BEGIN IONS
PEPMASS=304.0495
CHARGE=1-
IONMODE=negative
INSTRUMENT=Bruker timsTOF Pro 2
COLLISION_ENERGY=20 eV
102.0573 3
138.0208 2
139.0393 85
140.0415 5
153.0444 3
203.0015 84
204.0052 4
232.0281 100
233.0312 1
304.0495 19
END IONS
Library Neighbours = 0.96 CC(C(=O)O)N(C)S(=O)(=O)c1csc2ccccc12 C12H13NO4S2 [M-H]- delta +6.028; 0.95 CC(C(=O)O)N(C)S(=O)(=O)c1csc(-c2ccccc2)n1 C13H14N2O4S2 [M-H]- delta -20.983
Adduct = [M-H]-
Candidate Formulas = C11H15NO7S (-0.5 ppm), C6H14Cl2FN7O2 (-0.8 ppm), C7H18Cl2N5O2P (-2.4 ppm), C9H13Cl2N7O (+3.0 ppm), C11H11F3N3O2P (+8.8 ppm); 58 CHNOPSFCl formulas within 10 ppm
Formula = C11H15NO7S
Fragments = 232.0281 C8H10NO5S-; 203.0015 C7H7O5S-; 139.0393 C7H7O3-
Groups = carboxylic acid, ester, methoxy, sulfonamide, furan
Smiles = COC(=O)c1cc(S(=O)(=O)N(C)C(C)C(=O)O)oc1C
